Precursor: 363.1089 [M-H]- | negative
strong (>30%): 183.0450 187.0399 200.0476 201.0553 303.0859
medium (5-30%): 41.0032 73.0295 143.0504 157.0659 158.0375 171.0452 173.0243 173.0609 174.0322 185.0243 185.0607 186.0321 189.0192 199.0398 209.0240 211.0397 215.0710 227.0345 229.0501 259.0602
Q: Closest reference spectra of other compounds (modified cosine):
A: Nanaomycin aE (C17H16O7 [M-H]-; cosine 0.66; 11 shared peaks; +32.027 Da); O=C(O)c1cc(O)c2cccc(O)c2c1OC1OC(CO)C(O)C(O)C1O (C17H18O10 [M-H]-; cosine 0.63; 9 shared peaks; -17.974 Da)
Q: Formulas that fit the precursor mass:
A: C18H20O8 (+1.0 ppm), C19H24O3S2 (-1.4 ppm), C16H22F2O5S (+1.6 ppm), C18H19F2N2O2P (+2.6 ppm), C11H18ClFN8O3 (-3.5 ppm); 56 CHNOPSFCl formulas within 5 ppm
Q: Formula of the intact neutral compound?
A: C18H20O8
Q: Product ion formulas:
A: 303.0859 C16H15O6-, 227.0345 C13H7O4-, 201.0553 C12H9O3-, 200.0476 C12H8O3-, 199.0398 C12H7O3-, 187.0399 C11H7O3-, 183.0450 C12H7O2-, 173.0243 C10H5O3-
Q: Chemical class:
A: Benzenoids > Indanes > Indanones
Q: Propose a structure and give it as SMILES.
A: COC(=O)CC1CC2(C(=O)c3c(O)cccc3C2(O)C(=O)OC)C(C)O1
Q: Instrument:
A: Orbitrap ID-X
Q: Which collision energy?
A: 60% (normalized)
